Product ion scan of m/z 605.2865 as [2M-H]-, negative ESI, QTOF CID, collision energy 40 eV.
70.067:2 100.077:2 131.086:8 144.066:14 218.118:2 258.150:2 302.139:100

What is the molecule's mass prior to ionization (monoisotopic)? 303.1471
Formula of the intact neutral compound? C17H21NO4
Which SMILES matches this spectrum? C(=O)(C1CCCc2ccccc21)N1CCOC(CC(=O)O)C1
